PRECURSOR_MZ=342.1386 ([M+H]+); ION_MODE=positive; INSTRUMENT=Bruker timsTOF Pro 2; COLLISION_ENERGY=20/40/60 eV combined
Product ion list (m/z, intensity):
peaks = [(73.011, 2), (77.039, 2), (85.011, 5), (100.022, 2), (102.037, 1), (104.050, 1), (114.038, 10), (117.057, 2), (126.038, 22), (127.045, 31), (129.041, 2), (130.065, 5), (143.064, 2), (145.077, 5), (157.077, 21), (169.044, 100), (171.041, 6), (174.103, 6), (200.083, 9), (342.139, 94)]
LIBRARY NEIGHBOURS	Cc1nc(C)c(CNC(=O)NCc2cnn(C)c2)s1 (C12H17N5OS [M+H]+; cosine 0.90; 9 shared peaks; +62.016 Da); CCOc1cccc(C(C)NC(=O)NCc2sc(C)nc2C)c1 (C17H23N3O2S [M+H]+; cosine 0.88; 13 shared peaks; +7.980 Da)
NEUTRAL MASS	341.1310
FORMULA	C17H19N5OS
GROUPS	urea, benzene ring, pyrazole, thiazole
SMILES	Cc1nc(C)c(CNC(=O)NCc2cnn(-c3ccccc3)c2)s1
